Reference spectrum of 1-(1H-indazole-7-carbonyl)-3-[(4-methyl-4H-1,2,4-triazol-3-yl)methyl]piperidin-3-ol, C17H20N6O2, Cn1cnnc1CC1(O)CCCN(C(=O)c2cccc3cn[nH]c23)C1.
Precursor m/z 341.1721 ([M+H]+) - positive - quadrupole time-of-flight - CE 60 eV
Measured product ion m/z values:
{(145.040, 100) [C8H5N2O+] (117.046, 95) [C7H5N2+] (98.071, 7) [C4H8N3+] (96.082, 12) [C6H10N+] (90.034, 67) (84.055, 3) [C3H6N3+]}
CCS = 176.6
